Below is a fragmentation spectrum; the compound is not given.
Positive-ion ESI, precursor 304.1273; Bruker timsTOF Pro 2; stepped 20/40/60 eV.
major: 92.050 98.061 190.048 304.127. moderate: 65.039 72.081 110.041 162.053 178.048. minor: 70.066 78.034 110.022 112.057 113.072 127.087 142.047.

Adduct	[M+H]+
Formula	C13H16F3N3O2
Smiles	O=C(NCc1cccnc1OCC(F)(F)F)N1CCCC1
